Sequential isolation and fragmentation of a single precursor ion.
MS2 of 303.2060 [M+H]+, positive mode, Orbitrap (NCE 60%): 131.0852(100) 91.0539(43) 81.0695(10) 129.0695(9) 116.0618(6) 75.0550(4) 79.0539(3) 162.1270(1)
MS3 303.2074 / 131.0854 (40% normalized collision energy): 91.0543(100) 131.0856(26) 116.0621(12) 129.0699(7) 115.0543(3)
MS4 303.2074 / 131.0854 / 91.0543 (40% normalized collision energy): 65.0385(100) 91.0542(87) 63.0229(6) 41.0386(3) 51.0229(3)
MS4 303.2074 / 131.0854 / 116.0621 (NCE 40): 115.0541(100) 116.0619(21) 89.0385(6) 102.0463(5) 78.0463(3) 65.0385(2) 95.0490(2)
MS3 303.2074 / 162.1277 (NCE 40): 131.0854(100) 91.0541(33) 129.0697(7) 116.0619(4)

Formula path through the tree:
C18H27N2O2+, minus C8H16N2O2 gives C10H11+, minus C3H4 gives C7H7+
C18H27N2O2+, minus C8H16N2O2 gives C10H11+, minus CH3 gives C9H8+
C18H27N2O2+, minus C7H11NO2 gives C11H16N+
Formula	C18H26N2O2
Smiles	CN(C(=O)NC1CCC(O)CC1)C1CCc2ccccc2C1
Name	3-methyl-1-[(1r,4r)-4-hydroxycyclohexyl]-3-(1,2,3,4-tetrahydronaphthalen-2-yl)urea
